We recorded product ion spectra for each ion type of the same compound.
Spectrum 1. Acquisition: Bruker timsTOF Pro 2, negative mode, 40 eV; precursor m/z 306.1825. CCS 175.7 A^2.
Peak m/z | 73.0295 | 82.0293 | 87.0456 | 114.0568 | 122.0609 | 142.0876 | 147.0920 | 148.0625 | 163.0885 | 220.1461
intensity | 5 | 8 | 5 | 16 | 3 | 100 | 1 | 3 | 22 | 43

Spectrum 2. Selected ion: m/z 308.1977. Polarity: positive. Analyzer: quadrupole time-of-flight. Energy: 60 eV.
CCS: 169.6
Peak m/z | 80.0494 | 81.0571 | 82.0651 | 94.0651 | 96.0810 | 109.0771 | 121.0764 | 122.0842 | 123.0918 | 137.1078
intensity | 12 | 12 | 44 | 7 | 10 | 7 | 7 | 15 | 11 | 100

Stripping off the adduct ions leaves 307.1898 from 306.1825 as [M-H]-, 307.1904 from 308.1977 as [M+H]+.
Question: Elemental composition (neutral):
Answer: C16H25N3O3
Question: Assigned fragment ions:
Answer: from the [M+H]+ precursor, 137.1078 C8H13N2+; 122.0842 C7H10N2+; 82.0651 C5H8N+; 81.0571 C5H7N+; 80.0494 C5H6N+
Question: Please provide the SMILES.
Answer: Cc1nn(C)c(C)c1C(C)C(=O)N(CC(C)C(=O)O)C1CC1
